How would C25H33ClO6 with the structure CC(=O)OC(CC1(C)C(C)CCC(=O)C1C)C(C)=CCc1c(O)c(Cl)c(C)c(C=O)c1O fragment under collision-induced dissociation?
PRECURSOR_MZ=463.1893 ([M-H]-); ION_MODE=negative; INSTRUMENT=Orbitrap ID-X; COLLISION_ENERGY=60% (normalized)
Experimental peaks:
59.0137:371[C2H3O2-] 155.9984:33[C7H5ClO2-] 174.0322:38 181.0061:86[C9H6ClO2-] 185.0606:48[C12H9O2-] 186.0684:35[C12H10O2-] 199.0762:38 200.0839:40 201.0553:28[C12H9O3-] 209.0006:999 213.0552:320[C13H9O3-] 214.0632:54[C13H10O3-] 227.0708:120[C14H11O3-] 228.0786:142[C14H12O3-] 255.0290:48 264.0548:128[C14H13ClO3-] 265.0626:35[C14H14ClO3-] 271.0237:100 403.1665:59[C23H28ClO4-]
